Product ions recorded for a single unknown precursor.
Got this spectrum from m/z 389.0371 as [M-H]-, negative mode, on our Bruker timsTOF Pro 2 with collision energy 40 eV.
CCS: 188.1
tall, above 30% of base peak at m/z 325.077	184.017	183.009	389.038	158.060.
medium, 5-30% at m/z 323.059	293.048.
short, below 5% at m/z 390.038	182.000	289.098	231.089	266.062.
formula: C18H15ClN2O4S
groups: ester, methoxy, aniline nitrogen, sulfonamide, benzene ring, pyridine, aryl chloride
smiles: COC(=O)c1cc(NS(=O)(=O)c2cccc3cc(C)cnc23)ccc1Cl
